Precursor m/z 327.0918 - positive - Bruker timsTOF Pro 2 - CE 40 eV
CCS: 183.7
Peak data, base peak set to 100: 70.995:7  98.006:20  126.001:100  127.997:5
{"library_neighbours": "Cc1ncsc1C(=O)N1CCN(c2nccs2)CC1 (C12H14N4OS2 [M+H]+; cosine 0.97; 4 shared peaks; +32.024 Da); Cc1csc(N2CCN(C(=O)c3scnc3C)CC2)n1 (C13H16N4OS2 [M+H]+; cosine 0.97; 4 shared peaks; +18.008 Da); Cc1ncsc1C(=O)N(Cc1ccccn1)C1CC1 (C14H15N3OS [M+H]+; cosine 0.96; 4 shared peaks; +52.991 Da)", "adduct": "[M+H]+", "candidate_formulas": "C8H16ClFN8OS (+1.5 ppm), C11H9F3N8O (-1.9 ppm), C16H14N4O2S (+2.4 ppm), C15H16ClFN2O3 (+3.6 ppm); 84 CHNOPSFCl formulas within 10 ppm", "formula": "C16H14N4O2S", "smiles": "Cc1ncsc1-c1nc(-c2cccc(NC(=O)C3CC3)c2)no1"}
